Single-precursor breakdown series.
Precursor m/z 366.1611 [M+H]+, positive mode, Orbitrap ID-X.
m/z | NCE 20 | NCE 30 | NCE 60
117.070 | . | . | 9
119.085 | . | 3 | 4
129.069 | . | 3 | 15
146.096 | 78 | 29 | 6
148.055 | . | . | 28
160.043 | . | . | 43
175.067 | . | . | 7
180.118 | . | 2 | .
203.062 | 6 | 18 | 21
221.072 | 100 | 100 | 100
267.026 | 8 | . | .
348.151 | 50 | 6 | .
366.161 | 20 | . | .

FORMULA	C21H20FN3O2
SMILES	Cc1cc(F)ccc1-n1ccc(C(=O)N2CCc3ccccc3C2CO)n1
